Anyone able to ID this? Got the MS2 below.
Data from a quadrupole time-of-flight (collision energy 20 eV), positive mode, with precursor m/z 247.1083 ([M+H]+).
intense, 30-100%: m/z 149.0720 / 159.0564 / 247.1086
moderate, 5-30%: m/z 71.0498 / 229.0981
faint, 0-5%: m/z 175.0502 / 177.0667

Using [M+H]+, the arithmetic 247.1083 - 1.0073 gives 246.1010 Da for M.
Mass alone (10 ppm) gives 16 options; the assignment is C13H14N2O3, error +2.4 ppm, RDBE 8.
Main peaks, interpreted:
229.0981 C13H13N2O2+, loss of water (H2O)
159.0564 C9H7N2O+, loss of C4H8O2
149.0720 C8H9N2O+, loss of C5H6O2
71.0498 C4H7O+, loss of C9H8N2O2
Match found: C13H14N2O3 / Cc1nc2c(NC(=O)C3CCCO3)cccc2o1
The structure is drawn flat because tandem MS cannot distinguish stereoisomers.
